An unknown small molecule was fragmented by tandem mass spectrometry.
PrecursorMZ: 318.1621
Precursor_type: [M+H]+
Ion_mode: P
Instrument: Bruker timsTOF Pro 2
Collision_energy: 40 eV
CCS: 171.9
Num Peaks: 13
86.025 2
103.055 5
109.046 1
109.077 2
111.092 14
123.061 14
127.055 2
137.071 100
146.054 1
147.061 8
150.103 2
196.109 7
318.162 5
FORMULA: C17H20FN3O2
SMILES: Cc1nn(C)c(C)c1C(=O)N1CC(O)CC1c1ccc(F)cc1
NAME: 5-(4-fluorophenyl)-1-(1,3,5-trimethyl-1H-pyrazole-4-carbonyl)pyrrolidin-3-ol
